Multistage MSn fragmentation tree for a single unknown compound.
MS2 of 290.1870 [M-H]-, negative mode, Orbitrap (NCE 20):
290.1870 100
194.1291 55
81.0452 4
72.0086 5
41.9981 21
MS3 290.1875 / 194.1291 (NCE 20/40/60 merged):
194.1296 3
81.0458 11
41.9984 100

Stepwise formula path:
C16H24N3O2-, minus C6H8O gives C10H16N3O-
What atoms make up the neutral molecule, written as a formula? C16H25N3O2. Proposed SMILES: CCC(CC)n1nc(C)cc1C(=O)NC1C=CC(CO)C1.
